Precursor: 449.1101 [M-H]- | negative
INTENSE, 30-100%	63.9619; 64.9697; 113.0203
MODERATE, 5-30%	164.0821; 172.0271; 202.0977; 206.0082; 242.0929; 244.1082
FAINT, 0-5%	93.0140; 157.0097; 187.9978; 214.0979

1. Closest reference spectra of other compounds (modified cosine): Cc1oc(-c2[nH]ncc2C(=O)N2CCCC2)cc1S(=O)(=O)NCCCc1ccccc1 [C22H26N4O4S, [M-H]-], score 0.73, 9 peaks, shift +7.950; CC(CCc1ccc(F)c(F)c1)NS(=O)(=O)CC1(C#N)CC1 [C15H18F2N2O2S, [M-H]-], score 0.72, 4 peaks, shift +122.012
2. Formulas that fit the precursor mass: C20H20F2N4O4S (+0.1 ppm), C15H27Cl2F2N4O3P (+1.7 ppm), C15H18N10O5S (-1.9 ppm), C16H26Cl2F6O3 (+2.3 ppm), C22H21ClF2N2O4 (+3.5 ppm); 161 CHNOPSFCl formulas within 5 ppm
3. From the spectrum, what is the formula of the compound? C20H20F2N4O4S
4. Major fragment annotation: 113.0203 C6H3F2-; 64.9697 HO2S-; 63.9619 O2S-
5. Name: N-[(2,5-DIFLUOROPHENYL)METHYL]-2-METHYL-5-[4-(PYRROLIDINE-1-CARBONYL)-1H-PYRAZOL-5-YL]FURAN-3-SULFONAMIDE
6. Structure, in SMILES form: Cc1oc(-c2[nH]ncc2C(=O)N2CCCC2)cc1S(=O)(=O)NCc1cc(F)ccc1F
7. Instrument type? Orbitrap ID-X
8. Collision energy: NCE 60
